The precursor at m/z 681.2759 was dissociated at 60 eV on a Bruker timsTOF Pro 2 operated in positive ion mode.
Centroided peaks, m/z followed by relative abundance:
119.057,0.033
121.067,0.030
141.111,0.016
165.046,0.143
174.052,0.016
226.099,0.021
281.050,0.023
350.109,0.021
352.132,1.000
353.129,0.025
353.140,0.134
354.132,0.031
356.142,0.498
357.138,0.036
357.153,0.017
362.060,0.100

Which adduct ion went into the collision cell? [2M+Na]+
Neutral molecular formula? C19H20FNO3
What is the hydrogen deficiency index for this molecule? 10
Write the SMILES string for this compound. COc1ccccc1C(=O)NC1(c2ccc(F)cc2)CCOCC1
